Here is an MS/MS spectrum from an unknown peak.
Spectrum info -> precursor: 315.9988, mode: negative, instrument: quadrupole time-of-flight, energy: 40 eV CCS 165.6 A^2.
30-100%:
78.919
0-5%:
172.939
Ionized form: [M-H]-. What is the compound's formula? C12H13BrFNO3. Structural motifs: carboxylic acid, amide, benzene ring, aryl fluoride, aryl bromide. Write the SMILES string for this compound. CC(C)C(NC(=O)c1cc(Br)ccc1F)C(=O)O.
